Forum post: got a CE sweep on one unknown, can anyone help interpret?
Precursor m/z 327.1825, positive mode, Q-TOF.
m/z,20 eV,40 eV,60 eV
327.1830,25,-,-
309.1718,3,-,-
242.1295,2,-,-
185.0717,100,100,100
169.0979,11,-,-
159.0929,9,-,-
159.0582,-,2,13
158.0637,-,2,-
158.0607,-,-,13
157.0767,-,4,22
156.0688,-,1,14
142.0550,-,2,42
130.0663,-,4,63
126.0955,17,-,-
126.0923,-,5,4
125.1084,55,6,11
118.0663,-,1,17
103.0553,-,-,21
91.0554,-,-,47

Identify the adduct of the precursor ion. [M+H]+. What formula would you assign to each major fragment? 185.0717 C11H9N2O+, 169.0979 C8H13N2O2+, 157.0767 C10H9N2+, 156.0688 C10H8N2+, 142.0550 C9H6N2+, 125.1084 C7H13N2+, 91.0554 C7H7+. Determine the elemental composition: C18H22N4O2. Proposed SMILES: Cc1ccccc1-n1cc(C(=O)NC(C)CN2CCCC2=O)cn1.
